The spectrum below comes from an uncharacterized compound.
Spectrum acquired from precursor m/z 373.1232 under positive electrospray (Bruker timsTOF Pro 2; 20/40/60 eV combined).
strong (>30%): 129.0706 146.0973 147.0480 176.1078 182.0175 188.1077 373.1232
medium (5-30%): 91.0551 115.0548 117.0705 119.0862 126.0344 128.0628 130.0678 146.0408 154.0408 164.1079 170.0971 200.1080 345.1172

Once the [M+H]+ adduct is accounted for, M = 373.1232 - 1.0073 = 372.1159 Da.
Mass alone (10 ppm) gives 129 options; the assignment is C19H18ClFN4O, error +1.6 ppm, RDBE 12.
Fragment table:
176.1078 C11H14NO+, loss of C8H5ClFN3
164.1079 C10H14NO+, loss of C9H5ClFN3
Interpreted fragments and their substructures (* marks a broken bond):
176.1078 *CN1CCc2ccccc2C1CO
164.1079 *N1CCc2ccccc2C1CO
Pretty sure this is c1ccc2c(c1)C(CO)N(Cc1cn(-c3ccc(F)c(Cl)c3)nn1)CC2 - formula checks out as C19H18ClFN4O.
